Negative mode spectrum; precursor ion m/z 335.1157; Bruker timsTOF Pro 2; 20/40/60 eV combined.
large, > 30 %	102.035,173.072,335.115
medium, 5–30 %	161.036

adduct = [M-H]-
neutral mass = 336.1222
candidate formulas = C18H16N4O3 (+2.2 ppm), C11H21N4O6P (+9.2 ppm), C16H15F3N4O (+9.5 ppm); 66 CHNOPSFCl formulas within 10 ppm
formula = C18H16N4O3
rdbe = 13
groups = amide, benzene ring
smiles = C(=O)(Nc1ccc(C(N)=O)cc1)c1nn(CC)c(=O)c2ccccc12
